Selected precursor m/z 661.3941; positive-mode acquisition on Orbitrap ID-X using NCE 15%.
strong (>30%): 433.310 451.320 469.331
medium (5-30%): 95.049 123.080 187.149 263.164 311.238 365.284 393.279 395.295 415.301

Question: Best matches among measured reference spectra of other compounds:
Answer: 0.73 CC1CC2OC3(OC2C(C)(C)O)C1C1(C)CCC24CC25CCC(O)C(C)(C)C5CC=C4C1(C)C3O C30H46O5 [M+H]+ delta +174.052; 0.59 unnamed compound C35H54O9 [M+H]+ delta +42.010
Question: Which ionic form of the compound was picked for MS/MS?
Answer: [M+H]+
Question: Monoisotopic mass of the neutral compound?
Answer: 660.3873
Question: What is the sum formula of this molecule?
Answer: C37H56O10
Question: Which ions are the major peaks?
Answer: 469.331 C30H45O4+; 451.320 C30H43O3+; 433.310 C30H41O2+; 393.279 C27H37O2+; 365.284 C26H37O+; 311.238 C22H31O+; 123.080 C8H11O+; 95.049 C6H7O+
Question: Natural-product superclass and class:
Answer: Terpenoids > Triterpenoids
Question: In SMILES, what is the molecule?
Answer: CC(=O)OC1CC23CC24CCC(OC2OCC(O)C(O)C2O)C(C)(C)C4CCC3C2(C)CC3OC4(CC(C)C3C12C)OCC1(C)OC14
Question: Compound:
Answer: 26-Deoxyactein
Question: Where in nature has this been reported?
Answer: Actaea racemosa, Actaea cimicifuga, Actaea elata, among others
